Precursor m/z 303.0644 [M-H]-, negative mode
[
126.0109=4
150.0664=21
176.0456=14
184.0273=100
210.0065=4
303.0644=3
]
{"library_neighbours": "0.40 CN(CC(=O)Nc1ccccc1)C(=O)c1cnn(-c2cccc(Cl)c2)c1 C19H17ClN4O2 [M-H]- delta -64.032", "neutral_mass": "304.0727", "candidate_formulas": "C12H9FN6O3 (-1.1 ppm), C10H18ClFO7 (-2.7 ppm), C14H13ClN4O2 (-3.4 ppm); 36 CHNOPSFCl formulas within 5 ppm", "formula": "C14H13ClN4O2", "fragments": "210.0065 C8H5ClN3O2-, 126.0109 C6H5ClN-", "rdbe": "10", "groups": "urea; benzene ring; aryl chloride", "name": "N-(4-chlorophenyl)-N'-phenylhydrazine-1,2-dicarboxamide", "smiles": "O=C(NNC(=O)Nc1ccc(Cl)cc1)Nc1ccccc1", "instrument": "Orbitrap ID-X", "collision_energy": "15% (normalized)"}
